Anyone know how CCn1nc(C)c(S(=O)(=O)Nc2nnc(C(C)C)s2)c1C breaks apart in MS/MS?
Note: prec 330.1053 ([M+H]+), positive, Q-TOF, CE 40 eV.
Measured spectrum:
- HIGH (> 30 %): 187.0544 [C7H11N2O2S+],124.1002 [C7H12N2+],125.1076 [C7H13N2+]
- MID (5–30 %): 109.0768 [C6H9N2+],139.0871,206.0059 [C5H8N3O2S2+],97.0767 [C5H9N2+],144.0594 [C5H10N3S+]
